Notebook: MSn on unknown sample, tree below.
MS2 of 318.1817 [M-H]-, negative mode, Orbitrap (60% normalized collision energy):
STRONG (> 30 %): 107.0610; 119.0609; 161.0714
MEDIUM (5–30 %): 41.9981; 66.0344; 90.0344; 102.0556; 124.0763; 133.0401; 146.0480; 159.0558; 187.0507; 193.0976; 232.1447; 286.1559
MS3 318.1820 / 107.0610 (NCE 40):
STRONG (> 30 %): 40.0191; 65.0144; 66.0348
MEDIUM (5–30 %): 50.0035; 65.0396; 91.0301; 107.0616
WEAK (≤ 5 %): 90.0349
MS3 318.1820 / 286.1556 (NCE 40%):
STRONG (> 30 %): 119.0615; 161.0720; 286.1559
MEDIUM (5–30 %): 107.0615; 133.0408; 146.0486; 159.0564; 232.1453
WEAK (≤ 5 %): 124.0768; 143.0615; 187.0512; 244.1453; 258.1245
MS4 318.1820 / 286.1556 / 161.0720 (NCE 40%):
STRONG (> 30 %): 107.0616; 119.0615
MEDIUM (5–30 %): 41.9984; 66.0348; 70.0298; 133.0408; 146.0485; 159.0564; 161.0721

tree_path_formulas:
C17H24N3O3-, minus C11H17NO3 gives C6H7N2-
C17H24N3O3-, minus CH4O gives C16H20N3O2-, minus C7H11NO gives C9H9N2O-
Formula	C17H25N3O3
Smiles	COC(C)C(=O)Nc1cccc(NC(=O)CCC2CCNC2)c1
